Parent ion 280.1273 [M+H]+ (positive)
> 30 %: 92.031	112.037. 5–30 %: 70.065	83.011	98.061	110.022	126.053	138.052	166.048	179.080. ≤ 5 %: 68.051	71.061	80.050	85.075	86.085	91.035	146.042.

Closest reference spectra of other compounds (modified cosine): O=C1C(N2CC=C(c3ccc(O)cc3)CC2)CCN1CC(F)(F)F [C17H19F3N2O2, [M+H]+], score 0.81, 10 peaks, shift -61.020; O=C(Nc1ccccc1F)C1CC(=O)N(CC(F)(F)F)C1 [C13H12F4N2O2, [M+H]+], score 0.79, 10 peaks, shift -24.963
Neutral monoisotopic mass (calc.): 279.1195
Formula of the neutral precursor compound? C11H16F3N3O2
Which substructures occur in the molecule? lactam; tertiary amine; piperazine; trifluoromethyl
Assigned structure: CC1C(=O)NCCN1C1CCN(CC(F)(F)F)C1=O
MS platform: Bruker timsTOF Pro 2
Which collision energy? 60 eV
CCS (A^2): 157.1
